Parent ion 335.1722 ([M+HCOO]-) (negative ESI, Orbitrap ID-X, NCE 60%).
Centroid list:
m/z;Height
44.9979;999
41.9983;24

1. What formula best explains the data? C15H22N4O2
2. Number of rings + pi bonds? 7
3. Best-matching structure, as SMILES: Cc1noc(C)c1C(C)(C)NC(=O)c1cnn(C(C)C)c1
